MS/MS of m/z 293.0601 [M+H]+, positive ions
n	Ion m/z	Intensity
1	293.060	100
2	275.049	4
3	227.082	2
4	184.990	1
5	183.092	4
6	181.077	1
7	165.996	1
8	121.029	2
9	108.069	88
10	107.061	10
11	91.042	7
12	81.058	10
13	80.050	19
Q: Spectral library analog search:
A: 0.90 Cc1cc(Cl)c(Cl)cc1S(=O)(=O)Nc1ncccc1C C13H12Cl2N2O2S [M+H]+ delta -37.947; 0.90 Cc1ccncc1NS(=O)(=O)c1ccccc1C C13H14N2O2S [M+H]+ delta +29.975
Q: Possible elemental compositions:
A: C13H12N2O4S (+3.6 ppm), C9H16F3O3PS (+6.3 ppm), C13H13ClN4S (-7.3 ppm), C7H12ClF3N4O3 (-7.5 ppm); 64 CHNOPSFCl formulas within 10 ppm
Q: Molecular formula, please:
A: C13H12N2O4S
Q: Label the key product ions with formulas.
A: 108.069 C6H8N2+, 107.061 C6H7N2+, 80.050 C5H6N+
Q: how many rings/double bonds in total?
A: 9
Q: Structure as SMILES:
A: c1ccc(C)c(NS(=O)(=O)c2cccc(C(=O)O)c2)n1
Q: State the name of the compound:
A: 3-[(3-methylpyridin-2-yl)sulfamoyl]benzoic acid
Q: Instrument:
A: Bruker timsTOF Pro 2
Q: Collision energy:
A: 20/40/60 eV combined
Q: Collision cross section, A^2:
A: 161.9
